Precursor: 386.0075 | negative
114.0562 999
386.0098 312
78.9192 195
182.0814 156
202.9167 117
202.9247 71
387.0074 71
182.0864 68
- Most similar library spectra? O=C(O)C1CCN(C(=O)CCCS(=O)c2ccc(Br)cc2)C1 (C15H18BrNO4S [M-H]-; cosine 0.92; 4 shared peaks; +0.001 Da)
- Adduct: [M-H]-
- Give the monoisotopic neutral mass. 387.0140
- Anyone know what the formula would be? C15H18BrNO4S
- Which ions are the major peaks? 182.0814 C9H12NO3-, 114.0562 C5H8NO2-, 78.9192 Br-
- Informative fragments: 78.9192 = bromide
- Name: (2R)-1-[4-(4-bromobenzenesulfinyl)butanoyl]pyrrolidine-2-carboxylic acid
- Report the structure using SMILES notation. O=C(O)C1CCCN1C(=O)CCCS(=O)c1ccc(Br)cc1
- Which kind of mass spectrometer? Bruker timsTOF Pro 2
- Collision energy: 20/40/60 eV combined
- Collision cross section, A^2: 177.1
